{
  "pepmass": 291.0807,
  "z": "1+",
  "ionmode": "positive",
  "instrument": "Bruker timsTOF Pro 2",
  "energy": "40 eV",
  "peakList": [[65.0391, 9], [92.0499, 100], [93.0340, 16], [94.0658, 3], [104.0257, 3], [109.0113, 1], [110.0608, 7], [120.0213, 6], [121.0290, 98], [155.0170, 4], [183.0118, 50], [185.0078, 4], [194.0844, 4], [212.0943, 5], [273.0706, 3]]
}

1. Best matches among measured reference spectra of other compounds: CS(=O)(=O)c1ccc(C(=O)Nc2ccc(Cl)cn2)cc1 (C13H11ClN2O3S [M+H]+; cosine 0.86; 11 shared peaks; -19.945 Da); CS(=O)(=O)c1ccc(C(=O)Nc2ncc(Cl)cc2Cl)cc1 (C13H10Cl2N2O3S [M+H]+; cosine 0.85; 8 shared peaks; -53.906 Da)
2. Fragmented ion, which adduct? [M+H]+
3. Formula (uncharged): C14H14N2O3S
4. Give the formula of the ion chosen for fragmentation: C14H15N2O3S+
5. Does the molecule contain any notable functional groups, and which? amide, sulfone, benzene ring, pyridine
6. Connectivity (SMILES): Cc1cccc(NC(=O)c2ccc(S(C)(=O)=O)cc2)n1
7. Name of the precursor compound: 4-methanesulfonyl-N-(6-methylpyridin-2-yl)benzamide
